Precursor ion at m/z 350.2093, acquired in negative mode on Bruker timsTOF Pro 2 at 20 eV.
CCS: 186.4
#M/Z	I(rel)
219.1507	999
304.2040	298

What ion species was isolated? [M+HCOO]-. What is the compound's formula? C17H27N3O2. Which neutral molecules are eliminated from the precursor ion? CH2O2 (formic acid from the adduct) to 304.2040. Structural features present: amide, urea, benzene ring. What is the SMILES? CC(C)(NC(=O)NCCC)C(=O)NCCCc1ccccc1.
